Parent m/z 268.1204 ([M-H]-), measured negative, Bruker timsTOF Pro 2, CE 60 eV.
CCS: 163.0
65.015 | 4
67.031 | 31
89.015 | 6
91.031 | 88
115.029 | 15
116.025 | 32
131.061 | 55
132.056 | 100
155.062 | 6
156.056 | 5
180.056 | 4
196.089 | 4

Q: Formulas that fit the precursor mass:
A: C14H15N5O (+0.1 ppm), C10H20FNO6 (+0.8 ppm), C11H24FNOS2 (-2.4 ppm), C8H17F2N5O3 (-8.4 ppm); 15 CHNOPSFCl formulas within 10 ppm
Q: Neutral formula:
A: C14H15N5O
Q: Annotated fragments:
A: 155.062 C10H7N2-, 132.056 C7H6N3-, 131.061 C8H7N2-, 116.025 C6H2N3-, 115.029 C7H3N2-, 91.031 C5H3N2-, 89.015 C5HN2-, 67.031 C3H3N2-
Q: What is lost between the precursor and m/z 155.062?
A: C4H7N3O
Q: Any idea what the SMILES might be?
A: Cc1nc(NC2CC(O)C2n2cccn2)ccc1C#N
